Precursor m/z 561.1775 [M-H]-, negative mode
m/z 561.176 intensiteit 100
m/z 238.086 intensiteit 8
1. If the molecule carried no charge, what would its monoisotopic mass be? 562.1852
2. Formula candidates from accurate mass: C32H26N4O6 (-0.8 ppm), C21H28F2N6O10 (+2.3 ppm), C29H33ClF2N2O3S (-3.7 ppm), C27H27ClF4N6O (-4.1 ppm), C24H27FN6O9 (+4.3 ppm); 329 CHNOPSFCl formulas within 5 ppm
3. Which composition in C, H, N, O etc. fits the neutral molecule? C32H26N4O6
4. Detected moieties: amide, ketone, methoxy, benzene ring, pyridine
5. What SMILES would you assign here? COc1cc2nccc(Oc3ccc(NC(=O)c4cc5c(n(-c6ccccc6)c4=O)CCCC5=O)nc3)c2cc1OC
6. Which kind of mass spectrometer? Orbitrap ID-X
7. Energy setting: NCE 20%
